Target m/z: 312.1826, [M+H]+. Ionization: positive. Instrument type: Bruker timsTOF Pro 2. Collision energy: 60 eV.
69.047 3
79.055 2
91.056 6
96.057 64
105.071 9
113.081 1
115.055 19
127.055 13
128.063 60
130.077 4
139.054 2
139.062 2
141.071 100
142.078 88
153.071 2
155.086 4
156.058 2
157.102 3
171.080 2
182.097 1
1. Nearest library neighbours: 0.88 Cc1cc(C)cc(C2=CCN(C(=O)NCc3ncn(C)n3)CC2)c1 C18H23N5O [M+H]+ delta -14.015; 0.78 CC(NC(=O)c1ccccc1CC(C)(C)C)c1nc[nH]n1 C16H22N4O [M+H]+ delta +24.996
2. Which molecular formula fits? C17H21N5O
3. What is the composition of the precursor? C17H22N5O+
4. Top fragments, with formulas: 142.078 C11H10+, 141.071 C11H9+, 96.057 C4H6N3+
5. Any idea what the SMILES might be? Cc1cccc(C2=CCN(C(=O)NCc3ncn(C)n3)CC2)c1
